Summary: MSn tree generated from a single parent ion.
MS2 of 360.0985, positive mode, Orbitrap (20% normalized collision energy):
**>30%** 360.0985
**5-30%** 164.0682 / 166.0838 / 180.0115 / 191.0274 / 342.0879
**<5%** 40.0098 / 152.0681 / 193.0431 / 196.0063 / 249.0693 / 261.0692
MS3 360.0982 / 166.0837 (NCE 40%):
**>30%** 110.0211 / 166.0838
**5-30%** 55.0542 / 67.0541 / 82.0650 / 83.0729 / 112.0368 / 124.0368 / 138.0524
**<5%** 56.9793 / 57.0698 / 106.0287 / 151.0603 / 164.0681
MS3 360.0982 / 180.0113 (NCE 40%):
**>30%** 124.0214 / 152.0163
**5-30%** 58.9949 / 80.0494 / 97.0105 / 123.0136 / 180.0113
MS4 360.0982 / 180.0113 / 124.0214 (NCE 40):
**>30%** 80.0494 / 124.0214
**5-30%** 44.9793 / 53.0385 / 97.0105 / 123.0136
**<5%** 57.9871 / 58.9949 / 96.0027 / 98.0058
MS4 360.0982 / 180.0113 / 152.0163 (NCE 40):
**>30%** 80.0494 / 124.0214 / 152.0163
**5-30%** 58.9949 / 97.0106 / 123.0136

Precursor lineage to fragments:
C15H17F3N3O2S+, minus C8H6N2O2S gives C7H11F3N+
C15H17F3N3O2S+, minus C7H11F3N2 gives C8H6NO2S+, minus C2O2 gives C6H6NS+
C15H17F3N3O2S+, minus C7H11F3N2 gives C8H6NO2S+, minus CO gives C7H6NOS+
- which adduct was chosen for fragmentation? [M+H]+
- Formula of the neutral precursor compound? C15H16F3N3O2S
- Compound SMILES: O=C(NCC1CCN(CC(F)(F)F)C1)c1csc(-c2ccoc2)n1
- Compound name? 2-(furan-3-yl)-N-{[1-(2,2,2-trifluoroethyl)pyrrolidin-3-yl]methyl}-1,3-thiazole-4-carboxamide
